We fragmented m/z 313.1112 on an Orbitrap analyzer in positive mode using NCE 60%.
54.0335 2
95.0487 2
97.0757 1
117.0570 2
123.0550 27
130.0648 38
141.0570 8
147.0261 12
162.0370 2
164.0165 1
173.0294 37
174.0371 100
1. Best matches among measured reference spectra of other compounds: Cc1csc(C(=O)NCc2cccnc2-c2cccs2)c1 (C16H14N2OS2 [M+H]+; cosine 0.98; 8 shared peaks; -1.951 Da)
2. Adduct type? [M+H]+
3. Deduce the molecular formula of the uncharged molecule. C16H16N4OS
4. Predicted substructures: amide; pyridine; thiophene; pyrazole
5. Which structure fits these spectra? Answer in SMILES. Cc1cc(C(=O)NCc2cccnc2-c2ccsc2)n(C)n1
